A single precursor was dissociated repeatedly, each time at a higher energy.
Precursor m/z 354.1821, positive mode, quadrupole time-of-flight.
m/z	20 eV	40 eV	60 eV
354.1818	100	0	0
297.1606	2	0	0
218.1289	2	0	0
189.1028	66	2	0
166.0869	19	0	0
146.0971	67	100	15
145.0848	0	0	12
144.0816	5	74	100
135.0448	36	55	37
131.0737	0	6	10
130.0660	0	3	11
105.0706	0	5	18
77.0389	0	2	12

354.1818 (C20H24N3O3+) rules the low-energy spectrum, and 144.0816 (C10H10N+) rules the high-energy one.
What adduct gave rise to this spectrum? [M+H]+. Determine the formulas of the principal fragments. 189.1028 C11H13N2O+; 166.0869 C9H12NO2+; 146.0971 C10H12N+; 144.0816 C10H10N+; 135.0448 C8H7O2+; 131.0737 C9H9N+; 130.0660 C9H8N+; 105.0706 C8H9+. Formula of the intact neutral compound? C20H23N3O3. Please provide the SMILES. CN1Cc2ccccc2C(NC(=O)N(C)Cc2ccc3c(c2)OCO3)C1.
